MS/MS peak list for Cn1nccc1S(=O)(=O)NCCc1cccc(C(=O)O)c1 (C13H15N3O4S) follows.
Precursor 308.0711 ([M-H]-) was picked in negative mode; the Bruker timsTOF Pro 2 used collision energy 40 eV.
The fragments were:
77.966	26
81.046	50
91.055	26
96.057	4
118.067	2
135.045	49
145.008	98
160.019	100
264.081	3
Collision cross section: 164.4
